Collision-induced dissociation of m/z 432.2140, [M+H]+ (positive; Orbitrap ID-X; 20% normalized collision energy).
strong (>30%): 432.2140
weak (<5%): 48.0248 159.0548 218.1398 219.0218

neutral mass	431.2070
formula	C23H25N7O2
fragments	218.1398 C11H16N5+
smiles	O=C(NCCn1ncc2c(N3CCCCCC3)ncnc21)c1cc(-c2ccccc2)on1
